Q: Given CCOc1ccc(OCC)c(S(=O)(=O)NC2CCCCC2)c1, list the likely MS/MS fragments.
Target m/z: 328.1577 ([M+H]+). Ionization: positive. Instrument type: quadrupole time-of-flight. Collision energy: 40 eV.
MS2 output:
strong (>30%): 137.060 156.996 129.001 109.065
medium (5-30%): 81.070 91.055 109.029 185.027
